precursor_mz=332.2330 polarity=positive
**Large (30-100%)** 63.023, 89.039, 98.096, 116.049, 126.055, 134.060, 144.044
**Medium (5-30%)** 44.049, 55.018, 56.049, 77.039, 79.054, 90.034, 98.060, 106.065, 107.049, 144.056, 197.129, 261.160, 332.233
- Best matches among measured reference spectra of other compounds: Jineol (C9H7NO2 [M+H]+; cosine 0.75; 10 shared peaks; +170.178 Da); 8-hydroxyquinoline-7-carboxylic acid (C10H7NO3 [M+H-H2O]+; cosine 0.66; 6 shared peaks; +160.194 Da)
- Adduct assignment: [M+H]+
- Molecular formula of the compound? C19H29N3O2
- Identify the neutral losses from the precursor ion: C4H9N (pyrrolidine) to 261.160
- Predicted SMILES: C1CCN(CCNC(=O)CCC(=O)Nc2ccc(C(C)C)cc2)C1
- Which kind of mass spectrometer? Orbitrap ID-X, MSn scans merged into one pseudo-MS2
- CE: stepped or merged NCE 20/30/40/60
